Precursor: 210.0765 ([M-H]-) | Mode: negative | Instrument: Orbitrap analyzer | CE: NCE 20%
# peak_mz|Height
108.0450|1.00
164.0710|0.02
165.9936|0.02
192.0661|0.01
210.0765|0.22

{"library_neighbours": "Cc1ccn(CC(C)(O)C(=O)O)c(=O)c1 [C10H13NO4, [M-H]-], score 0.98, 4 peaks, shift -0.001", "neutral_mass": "211.0845", "formula": "C10H13NO4", "fragments": "108.0450 C6H6NO-", "groups": "carboxylic acid; alcohol; pyridine", "name": "2-hydroxy-2-methyl-3-(6-methyl-2-oxo-1,2-dihydropyridin-1-yl)propanoic acid", "smiles": "C(n1c(C)cccc1=O)C(C)(O)C(=O)O"}
